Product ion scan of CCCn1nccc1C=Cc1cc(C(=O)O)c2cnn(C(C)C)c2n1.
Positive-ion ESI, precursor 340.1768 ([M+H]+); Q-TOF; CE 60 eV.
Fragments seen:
Intense, above 30% of base peak: 128.054 / 154.066 / 155.063 / 156.063 / 182.071 [C11H8N3+] / 183.075 / 210.077 [C11H8N5+] / 256.084 [C12H10N5O2+]
Moderate, 5-30%: 127.055 / 129.054 / 130.063 / 141.053 / 181.064 / 188.046 [C9H6N3O2+] / 214.062 [C11H8N3O2+]
CCS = 191.3
